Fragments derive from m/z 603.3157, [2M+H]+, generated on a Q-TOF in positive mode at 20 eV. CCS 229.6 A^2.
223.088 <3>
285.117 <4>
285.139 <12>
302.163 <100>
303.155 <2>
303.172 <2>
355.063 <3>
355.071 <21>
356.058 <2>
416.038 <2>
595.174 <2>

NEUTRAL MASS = 301.1539
FORMULA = C15H19N5O2
SMILES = c1(C(N)=O)cc(C(=O)N2CCCCC2c2cc[nH]n2)n(C)c1
